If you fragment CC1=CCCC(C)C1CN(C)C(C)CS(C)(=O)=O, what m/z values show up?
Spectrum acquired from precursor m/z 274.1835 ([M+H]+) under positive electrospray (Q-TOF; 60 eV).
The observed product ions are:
m/z 81.071  100%, 79.055  70%, 77.039  33%, 93.071  18%, 95.086  18%, 91.055  16%, 107.086  7%, 95.016  5%, 105.070  4%, 123.117  3%.
CCS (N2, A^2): 163.2
